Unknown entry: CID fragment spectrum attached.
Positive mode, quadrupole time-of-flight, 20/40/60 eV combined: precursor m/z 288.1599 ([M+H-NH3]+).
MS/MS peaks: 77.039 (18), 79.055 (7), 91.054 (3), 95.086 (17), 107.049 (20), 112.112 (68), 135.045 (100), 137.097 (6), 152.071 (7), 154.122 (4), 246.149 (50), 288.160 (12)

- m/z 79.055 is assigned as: C6H7+
- what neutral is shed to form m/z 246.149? C2H2O
- Telltale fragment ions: 77.039 = phenyl
- Formula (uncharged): C17H24N2O3
- In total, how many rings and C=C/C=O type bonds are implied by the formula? 7
- Putative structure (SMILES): Cc1ccc(O)c(C(=O)NC(CC(N)=O)C2CCCCC2)c1
